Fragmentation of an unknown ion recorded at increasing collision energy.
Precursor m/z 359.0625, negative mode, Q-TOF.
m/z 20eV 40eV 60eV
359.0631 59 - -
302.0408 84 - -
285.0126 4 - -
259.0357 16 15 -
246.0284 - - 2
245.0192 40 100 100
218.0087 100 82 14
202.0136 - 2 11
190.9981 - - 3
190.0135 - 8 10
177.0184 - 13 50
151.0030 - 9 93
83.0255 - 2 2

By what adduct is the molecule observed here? [M-H]-. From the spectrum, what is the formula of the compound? C16H13FN4O3S. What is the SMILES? CNC(=O)NC(=O)COc1ncnc2scc(-c3ccc(F)cc3)c12.
